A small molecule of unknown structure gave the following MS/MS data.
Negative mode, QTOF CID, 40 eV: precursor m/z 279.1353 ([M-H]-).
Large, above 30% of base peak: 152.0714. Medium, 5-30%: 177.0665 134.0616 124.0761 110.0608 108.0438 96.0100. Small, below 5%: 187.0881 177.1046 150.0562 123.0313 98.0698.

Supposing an [M-H]- ion, M works out to 279.1353 + 1.0073 = 280.1426 Da.
18 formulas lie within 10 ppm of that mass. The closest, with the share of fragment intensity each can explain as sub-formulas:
C14H20N2O4 +1.0 ppm, 98%
C8H21N6O3P +4.6 ppm, 91%
C12H25FN2S2 -6.2 ppm, 72%
C12H17FN6O -7.9 ppm, 94%
C12H19F3N2O2 +9.7 ppm, 86%
m/z 96.0100 unexplained by C12H17FN6O; explained by C14H20N2O4 as C4H2NO2-.
Top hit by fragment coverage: C14H20N2O4 [+1.0 ppm, RDBE 6]
Which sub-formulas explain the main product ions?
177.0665 C9H9N2O2-, loss of C5H10O2
152.0714 C8H10NO2-, loss of C6H9NO2
134.0616 C8H8NO-, loss of C6H11NO3
124.0761 C7H10NO-, loss of C7H9NO3
108.0438 C6H6NO-, loss of C8H13NO3
Substructure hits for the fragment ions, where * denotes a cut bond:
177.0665 *c1cc(C(=O)N2CCCCC2*)on1
152.0714 *C(=O)c1cc(C(C)CC)no1
124.0761 *c1cc(C(C)CC)no1
The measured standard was (2R)-1-[3-(butan-2-yl)-1,2-oxazole-5-carbonyl]piperidine-2-carboxylic acid (C14H20N2O4), SMILES CCC(C)c1cc(C(=O)N2CCCCC2C(=O)O)on1.
